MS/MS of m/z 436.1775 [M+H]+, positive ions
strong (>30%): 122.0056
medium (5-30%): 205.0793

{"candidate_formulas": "C21H24F3N5S (-0.5 ppm), C11H25F3N9O4P (-3.9 ppm), C17H27ClFN5O5 (+4.0 ppm), C21H21F4N5O (+4.6 ppm); 83 CHNOPSFCl formulas within 5 ppm", "formula": "C21H24F3N5S", "smiles": "N#Cc1ccc(CN2CCC(N3CCN(c4cccc(C(F)(F)F)n4)CC3)CC2)s1", "instrument": "Orbitrap ID-X", "collision_energy": "NCE 60%"}
